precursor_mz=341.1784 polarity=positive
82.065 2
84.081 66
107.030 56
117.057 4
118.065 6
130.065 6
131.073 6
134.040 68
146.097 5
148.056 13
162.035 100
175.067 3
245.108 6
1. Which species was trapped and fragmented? [M+H]+
2. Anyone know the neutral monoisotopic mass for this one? 340.1699
3. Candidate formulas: C11H23ClF2N8 (+2.6 ppm), C19H21FN4O (+3.5 ppm), C20H30Cl2 (-3.9 ppm), C14H28O9 (-6.5 ppm), C14H24N6O2S (+8.8 ppm); 42 CHNOPSFCl formulas within 10 ppm
4. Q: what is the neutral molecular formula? C19H21FN4O
5. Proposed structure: Cc1cc(C)nn1CC1CCCN1C(=O)c1cc2cc(F)ccc2[nH]1
6. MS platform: Bruker timsTOF Pro 2
7. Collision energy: 60 eV
8. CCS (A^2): 184.2
